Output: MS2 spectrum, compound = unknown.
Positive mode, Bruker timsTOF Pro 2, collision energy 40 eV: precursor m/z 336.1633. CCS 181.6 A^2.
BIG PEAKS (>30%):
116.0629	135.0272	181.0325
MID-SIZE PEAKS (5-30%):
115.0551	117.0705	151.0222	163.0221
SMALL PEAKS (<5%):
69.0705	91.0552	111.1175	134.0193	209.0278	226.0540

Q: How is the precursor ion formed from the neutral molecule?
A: [M+H]+
Q: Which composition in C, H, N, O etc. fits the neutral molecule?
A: C18H25NO3S
Q: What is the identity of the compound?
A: N-(3,4-dimethylcyclohexyl)-1,1-dioxo-3,4-dihydro-2H-1lambda6-benzothiopyran-4-carboxamide
Q: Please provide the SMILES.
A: C1CS(=O)(=O)c2ccccc2C1C(=O)NC1CCC(C)C(C)C1
